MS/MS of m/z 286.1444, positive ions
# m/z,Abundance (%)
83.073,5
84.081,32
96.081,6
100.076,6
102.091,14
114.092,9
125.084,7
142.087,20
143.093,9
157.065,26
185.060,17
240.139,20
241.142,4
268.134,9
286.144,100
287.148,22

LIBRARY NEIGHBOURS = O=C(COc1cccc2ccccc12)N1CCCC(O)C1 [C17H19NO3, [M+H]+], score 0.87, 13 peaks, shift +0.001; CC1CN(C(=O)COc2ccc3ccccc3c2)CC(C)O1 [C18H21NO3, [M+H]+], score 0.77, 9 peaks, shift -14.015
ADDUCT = [M+H]+
CANDIDATE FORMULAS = C14H20FNO4 (-1.8 ppm), C17H19NO3 (+2.2 ppm), C11H21F2NO5 (-5.8 ppm), C9H24ClN5OS (-6.6 ppm), C12H25F2NS2 (-8.9 ppm); 24 CHNOPSFCl formulas within 10 ppm
FORMULA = C17H19NO3
FRAGMENTS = 268.134 C17H18NO2+; 240.139 C16H18NO+; 185.060 C12H9O2+; 157.065 C11H9O+; 142.087 C7H12NO2+; 114.092 C6H12NO+; 102.091 C5H12NO+; 84.081 C5H10N+
SMILES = O=C(COc1ccc2ccccc2c1)N1CCCC(O)C1
NAME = 1-(3-hydroxypiperidin-1-yl)-2-(naphthalen-2-yloxy)ethan-1-one
INSTRUMENT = Bruker timsTOF Pro 2
COLLISION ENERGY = 20 eV
CCS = 171.1
